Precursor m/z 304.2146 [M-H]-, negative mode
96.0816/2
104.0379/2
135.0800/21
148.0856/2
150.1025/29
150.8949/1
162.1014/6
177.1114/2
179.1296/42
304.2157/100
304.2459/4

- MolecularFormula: C16H27N5O
- What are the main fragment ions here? 179.1296 C9H15N4-, 162.1014 C9H12N3-, 150.1025 C8H12N3-
- Candidate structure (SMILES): CCc1nc(C2CCN(C(=O)N(C)C3CCCC3)CC2)n[nH]1
- Annotated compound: N-cyclopentyl-4-(5-ethyl-1H-1,2,4-triazol-3-yl)-N-methylpiperidine-1-carboxamide
- Instrument: Bruker timsTOF Pro 2
- Which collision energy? 40 eV
- Collision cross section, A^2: 191.7
